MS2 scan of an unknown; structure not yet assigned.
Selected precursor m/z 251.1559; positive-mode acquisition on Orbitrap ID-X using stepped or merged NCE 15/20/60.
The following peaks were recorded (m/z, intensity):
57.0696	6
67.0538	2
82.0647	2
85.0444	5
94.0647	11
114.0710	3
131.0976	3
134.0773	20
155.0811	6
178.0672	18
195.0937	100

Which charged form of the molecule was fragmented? [M+H]+
Neutral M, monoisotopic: 250.1493
PRECURSOR_FORMULA: C11H21F2N2O2+
For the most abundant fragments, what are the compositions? 195.0937 C7H13F2N2O2+; 178.0672 C7H10F2NO2+; 134.0773 C6H10F2N+; 94.0647 C6H8N+; 57.0696 C4H9+
Fragment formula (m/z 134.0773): C6H10F2N+
Parent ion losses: C4H8 (butene) to 195.0937
Do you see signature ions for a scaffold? 57.0696 = butyl cation
Empirical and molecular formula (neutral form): C11H20F2N2O2
Number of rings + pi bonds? 2
Which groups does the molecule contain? primary amine; carbamate; piperidine
In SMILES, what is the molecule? CC(C)(C)OC(=O)N1CCC(CN)C(F)(F)C1
Compound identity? TERT-BUTYL 4-(AMINOMETHYL)-3,3-DIFLUOROPIPERIDINE-1-CARBOXYLATE
